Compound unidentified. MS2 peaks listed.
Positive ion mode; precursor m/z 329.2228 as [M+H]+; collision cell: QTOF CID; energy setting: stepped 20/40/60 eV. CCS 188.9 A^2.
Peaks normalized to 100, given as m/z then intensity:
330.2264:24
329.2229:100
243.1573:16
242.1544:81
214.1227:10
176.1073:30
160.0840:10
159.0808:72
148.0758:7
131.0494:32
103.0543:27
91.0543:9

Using [M+H]+, the arithmetic 329.2228 - 1.0073 gives 328.2155 Da for M.
Q: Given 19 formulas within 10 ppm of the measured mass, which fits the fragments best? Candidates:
C11H30FN6O2P +1.0 ppm, 51%
C20H28N2O2 +1.4 ppm, 84%
C10H26F2N8O2 +2.6 ppm, 38%
C15H29ClN6 +4.0 ppm, 51%
C13H25FN8O +6.1 ppm, 52%
Taking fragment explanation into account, C20H28N2O2 ranks highest (+1.4 ppm; RDBE 8).
Observed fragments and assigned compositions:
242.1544 C16H20NO+, loss of C4H9NO
214.1227 C14H16NO+, loss of C6H13NO
176.1073 C11H14NO+, loss of C9H15NO
159.0808 C11H11O+, loss of C9H18N2O
131.0494 C9H7O+, loss of C11H22N2O
103.0543 C8H7+, loss of C12H22N2O2
91.0543 C7H7+, loss of C13H22N2O2; benzyl/tropylium
Formula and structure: C20H28N2O2; C1CCC(N2CCC(O)C2)C1NC(=O)c1cccc(C2CCC2)c1
